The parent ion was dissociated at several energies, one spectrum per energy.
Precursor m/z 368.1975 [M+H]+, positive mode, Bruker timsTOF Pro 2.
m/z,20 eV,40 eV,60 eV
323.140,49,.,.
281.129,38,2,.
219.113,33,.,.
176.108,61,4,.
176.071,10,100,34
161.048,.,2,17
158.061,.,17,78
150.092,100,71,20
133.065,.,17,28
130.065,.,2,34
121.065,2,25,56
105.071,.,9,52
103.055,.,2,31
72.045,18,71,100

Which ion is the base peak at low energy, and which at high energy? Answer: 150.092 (C9H12NO+) and 72.045 (C3H6NO+), respectively.
{"fragments": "323.140 C19H19N2O3+; 281.129 C17H17N2O2+; 219.113 C12H15N2O2+; 176.108 C11H14NO+; 176.071 C10H10NO2+; 161.048 C9H7NO2+; 158.061 C10H8NO+; 150.092 C9H12NO+", "formula": "C21H25N3O3", "smiles": "CN(C)C(=O)CC(NC(=O)N1CCc2ccc(O)cc2C1)c1ccccc1"}
